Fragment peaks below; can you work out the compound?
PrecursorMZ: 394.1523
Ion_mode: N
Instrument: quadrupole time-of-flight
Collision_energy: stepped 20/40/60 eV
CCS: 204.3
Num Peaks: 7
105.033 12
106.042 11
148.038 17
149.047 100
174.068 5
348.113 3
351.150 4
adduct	[M-H]-
neutral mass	395.1594
precursor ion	C20H20N5O4-
fragments	351.150 C19H19N4O3-; 348.113 C18H14N5O3-; 174.068 C9H8N3O-; 149.047 C6H5N4O-; 148.038 C8H6NO2-; 106.042 C5H4N3-; 105.033 C7H5O-
neutral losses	CHNO (isocyanic acid) to 351.150, C2H6O (ethanol) to 348.113
formula	C20H21N5O4
rdbe	13
groups	amide, benzene ring, pyrrolidine
smiles	CCOc1ccccc1C(=O)N1CCCC1c1nc(-c2cc(C(N)=O)c[nH]2)no1
